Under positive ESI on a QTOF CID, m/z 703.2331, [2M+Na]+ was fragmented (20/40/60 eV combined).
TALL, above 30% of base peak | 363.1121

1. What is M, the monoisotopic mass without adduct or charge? 340.1223
2. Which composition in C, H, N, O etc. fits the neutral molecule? C19H17FN2O3
3. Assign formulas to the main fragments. 363.1121 C19H17FN2NaO3+
